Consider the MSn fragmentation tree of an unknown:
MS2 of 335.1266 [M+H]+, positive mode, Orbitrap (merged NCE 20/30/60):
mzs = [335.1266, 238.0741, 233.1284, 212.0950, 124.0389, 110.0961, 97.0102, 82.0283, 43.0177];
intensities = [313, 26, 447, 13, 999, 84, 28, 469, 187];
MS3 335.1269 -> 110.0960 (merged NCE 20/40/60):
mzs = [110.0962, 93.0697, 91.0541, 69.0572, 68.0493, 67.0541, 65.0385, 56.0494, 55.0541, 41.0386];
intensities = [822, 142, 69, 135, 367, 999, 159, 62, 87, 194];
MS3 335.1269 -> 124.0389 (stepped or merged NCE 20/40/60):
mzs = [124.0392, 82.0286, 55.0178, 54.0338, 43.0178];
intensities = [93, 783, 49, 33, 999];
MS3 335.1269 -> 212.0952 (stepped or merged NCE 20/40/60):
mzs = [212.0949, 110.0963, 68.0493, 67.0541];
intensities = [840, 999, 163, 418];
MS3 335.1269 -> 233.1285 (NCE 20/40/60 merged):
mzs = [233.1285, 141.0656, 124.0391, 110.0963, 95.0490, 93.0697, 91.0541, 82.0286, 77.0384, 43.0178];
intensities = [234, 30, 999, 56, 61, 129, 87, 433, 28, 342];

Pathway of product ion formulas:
C16H20ClN4O2+ -(C9H8ClN3O2)-> C7H12N+
C16H20ClN4O2+ -(C10H14ClN3)-> C6H6NO2+
C16H20ClN4O2+ -(C6H5NO2)-> C10H15ClN3+
C16H20ClN4O2+ -(C3H3ClN2)-> C13H17N2O2+
Give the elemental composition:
C16H19ClN4O2
Molecular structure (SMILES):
C1C2CCC(CC1n1cc(Cl)cn1)N2C(=O)c1c(C)noc1C
